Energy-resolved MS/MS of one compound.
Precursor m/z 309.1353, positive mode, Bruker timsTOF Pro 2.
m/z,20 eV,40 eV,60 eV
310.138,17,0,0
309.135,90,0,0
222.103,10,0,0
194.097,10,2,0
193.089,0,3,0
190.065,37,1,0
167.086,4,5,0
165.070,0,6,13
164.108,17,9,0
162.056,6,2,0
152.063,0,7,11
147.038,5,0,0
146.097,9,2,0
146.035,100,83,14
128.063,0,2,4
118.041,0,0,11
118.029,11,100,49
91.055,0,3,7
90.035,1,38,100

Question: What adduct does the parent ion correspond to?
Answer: [M+H]+
Question: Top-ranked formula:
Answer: C17H16N4O2
Question: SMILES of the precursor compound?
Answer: c12ccc(C(=O)N3CCOC(c4ccccc4)C3)cc1nn[nH]2
